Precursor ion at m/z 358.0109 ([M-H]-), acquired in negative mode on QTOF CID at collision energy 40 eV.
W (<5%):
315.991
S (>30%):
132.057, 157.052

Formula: C15H11BrFN5
Groups: guanidine; benzene ring; imidazole; aryl fluoride; aryl bromide
Smiles: NC1=Nc2nc3ccccc3n2C(c2ccc(F)c(Br)c2)N1
Name: 13-(3-bromo-4-fluorophenyl)-1,8,10,12-tetraazatricyclo[7.4.0.0,2,7]trideca-2,4,6,8,10-pentaen-11-amine
